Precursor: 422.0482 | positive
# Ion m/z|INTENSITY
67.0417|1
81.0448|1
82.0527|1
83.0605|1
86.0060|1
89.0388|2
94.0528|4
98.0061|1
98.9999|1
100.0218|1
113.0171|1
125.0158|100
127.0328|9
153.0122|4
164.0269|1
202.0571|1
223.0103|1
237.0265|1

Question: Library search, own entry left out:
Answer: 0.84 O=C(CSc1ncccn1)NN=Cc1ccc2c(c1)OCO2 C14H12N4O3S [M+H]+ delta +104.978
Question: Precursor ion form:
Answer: [M+H]+
Question: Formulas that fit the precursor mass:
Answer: C18H11N7O2S2 (-1.5 ppm), C19H17Cl2N3O2S (-2.2 ppm), C15H12N5O8P (-3.4 ppm), C12H16ClN7O4S2 (+3.7 ppm), C10H9F6N7O3S (+4.1 ppm); 130 CHNOPSFCl formulas within 5 ppm
Question: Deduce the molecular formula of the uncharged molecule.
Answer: C19H17Cl2N3O2S
Question: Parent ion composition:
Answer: C19H18Cl2N3O2S+
Question: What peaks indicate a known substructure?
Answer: 125.0158 = chlorobenzyl
Question: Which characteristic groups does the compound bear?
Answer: amide; alcohol; thioether; benzene ring; imidazole; aryl chloride
Question: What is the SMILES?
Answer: O=C(CSc1ncc(CO)n1Cc1ccc(Cl)cc1)Nc1cccc(Cl)c1
Question: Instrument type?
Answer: Orbitrap ID-X
Question: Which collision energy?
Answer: NCE 60%
